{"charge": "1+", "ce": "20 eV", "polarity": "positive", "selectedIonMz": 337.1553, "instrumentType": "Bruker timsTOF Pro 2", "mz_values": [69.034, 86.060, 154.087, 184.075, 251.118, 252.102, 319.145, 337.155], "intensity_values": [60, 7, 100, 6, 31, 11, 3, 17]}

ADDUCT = [M+H]+
FORMULA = C20H20N2O3
SMILES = O=C(CCCNC(=O)C1CC1)Nc1ccc2c(c1)oc1ccccc12
